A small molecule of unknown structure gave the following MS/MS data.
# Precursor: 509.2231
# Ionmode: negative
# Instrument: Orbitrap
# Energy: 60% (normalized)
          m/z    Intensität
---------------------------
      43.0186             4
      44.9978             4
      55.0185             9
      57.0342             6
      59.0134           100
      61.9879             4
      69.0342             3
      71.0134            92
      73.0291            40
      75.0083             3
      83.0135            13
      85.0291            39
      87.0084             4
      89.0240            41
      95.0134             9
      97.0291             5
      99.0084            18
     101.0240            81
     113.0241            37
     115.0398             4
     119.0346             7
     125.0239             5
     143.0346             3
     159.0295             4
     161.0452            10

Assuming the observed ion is [M+HCOO]-, M is 509.2231 - 44.9982 = 464.2249 Da.
At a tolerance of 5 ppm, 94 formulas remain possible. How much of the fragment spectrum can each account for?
C20H31F3N4O5 +0.5 ppm, 100%
C18H28N10O5 +1.0 ppm, 100%
C15H29FN10O6 -1.4 ppm, 100%
C21H36O11 -1.9 ppm, 99%
C18H36N6O4S2 +2.0 ppm, 100%
Tie-break: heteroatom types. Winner C21H36O11 (-1.9 ppm, RDBE 4); runner-up C18H28N10O5 needs more element kinds.
Identify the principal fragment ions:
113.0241 C5H5O3-, loss of C17H32O10; hexuronic-acid or hexose ring fragment
101.0240 C4H5O3-, loss of C18H32O10
89.0240 C3H5O3-, loss of C19H32O10
85.0291 C4H5O2-, loss of C18H32O11
73.0291 C3H5O2-, loss of C19H32O11
71.0134 C3H3O2-, loss of C19H34O11
59.0134 C2H3O2-, loss of C20H34O11; acetate or sugar cross-ring ion
Assign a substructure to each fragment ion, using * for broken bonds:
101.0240 *C1OCC(*)(O)C1O
73.0291 *CC(*)(O)CO
71.0134 *CC(*)(O)CO
Conclusion: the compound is CC12CCC(C(OC3OC(COC4OCC(O)(CO)C4O)C(O)C(O)C3O)C1)C(C)(C)O2, formula C21H36O11.
